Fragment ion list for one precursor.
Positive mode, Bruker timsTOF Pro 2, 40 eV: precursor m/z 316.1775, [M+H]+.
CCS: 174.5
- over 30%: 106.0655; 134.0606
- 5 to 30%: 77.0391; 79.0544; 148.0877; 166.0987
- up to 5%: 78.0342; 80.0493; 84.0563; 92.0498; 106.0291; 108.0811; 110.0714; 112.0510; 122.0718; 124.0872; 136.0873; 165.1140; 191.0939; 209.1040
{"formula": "C16H21N5O2", "smiles": "Cc1n[nH]c(C2CCC(CNC(=O)c3cccn3C3CC3)O2)n1", "name": "1-cyclopropyl-N-{[(2R,5S)-5-(3-methyl-1H-1,2,4-triazol-5-yl)oxolan-2-yl]methyl}-1H-pyrrole-2-carboxamide"}
